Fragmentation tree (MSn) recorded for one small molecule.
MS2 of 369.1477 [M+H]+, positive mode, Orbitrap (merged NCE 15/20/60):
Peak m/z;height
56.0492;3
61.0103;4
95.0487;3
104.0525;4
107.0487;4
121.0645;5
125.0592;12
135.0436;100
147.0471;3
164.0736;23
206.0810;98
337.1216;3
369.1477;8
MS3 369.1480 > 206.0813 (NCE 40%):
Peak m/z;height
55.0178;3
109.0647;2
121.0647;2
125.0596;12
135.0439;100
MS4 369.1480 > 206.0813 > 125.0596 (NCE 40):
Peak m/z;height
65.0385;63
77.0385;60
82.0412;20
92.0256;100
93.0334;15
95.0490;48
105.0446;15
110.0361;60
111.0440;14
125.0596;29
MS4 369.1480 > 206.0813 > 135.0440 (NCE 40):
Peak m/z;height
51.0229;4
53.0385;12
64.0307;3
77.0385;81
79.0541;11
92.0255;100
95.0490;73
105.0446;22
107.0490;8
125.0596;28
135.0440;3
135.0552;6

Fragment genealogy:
C17H25N2O5S+ -(C6H13NO2S)-> C11H12NO3+ -(C3H5NO)-> C8H7O2+
{"formula": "C17H24N2O5S", "smiles": "COC(=O)C(CCSC)NC(=O)CCNC(=O)c1cccc(OC)c1"}
